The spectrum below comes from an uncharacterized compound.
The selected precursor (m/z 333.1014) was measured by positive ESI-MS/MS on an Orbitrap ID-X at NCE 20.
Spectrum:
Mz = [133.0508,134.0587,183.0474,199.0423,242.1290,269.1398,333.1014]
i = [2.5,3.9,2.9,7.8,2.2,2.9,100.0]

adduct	[M+H]+
neutral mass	332.0943
precursor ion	C15H17N4O3S+
formula	C15H16N4O3S
rdbe	10
groups	sulfonamide, benzene ring, pyrazole, pyrimidine
smiles	CCOc1ccc(S(=O)(=O)Nc2cnc3ccnn3c2)cc1C
